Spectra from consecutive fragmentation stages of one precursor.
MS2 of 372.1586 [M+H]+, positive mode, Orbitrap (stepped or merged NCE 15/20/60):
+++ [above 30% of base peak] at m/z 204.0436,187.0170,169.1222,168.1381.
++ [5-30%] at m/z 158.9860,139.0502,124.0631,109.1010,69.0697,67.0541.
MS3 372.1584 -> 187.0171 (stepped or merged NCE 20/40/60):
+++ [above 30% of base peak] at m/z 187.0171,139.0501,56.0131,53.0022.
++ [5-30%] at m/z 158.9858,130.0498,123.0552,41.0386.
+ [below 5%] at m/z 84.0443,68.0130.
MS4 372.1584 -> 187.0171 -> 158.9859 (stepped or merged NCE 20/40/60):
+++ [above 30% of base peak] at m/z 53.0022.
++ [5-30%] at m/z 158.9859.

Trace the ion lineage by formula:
C16H26N3O5S+ -(C10H19NO2)-> C6H7N2O3S+ -(C2H4)-> C4H3N2O3S+
Molecular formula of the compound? C16H25N3O5S
Any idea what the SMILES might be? CC(C)C1CC(CC(=O)NS(=O)(=O)c2cnn3c2OCCC3)CCO1
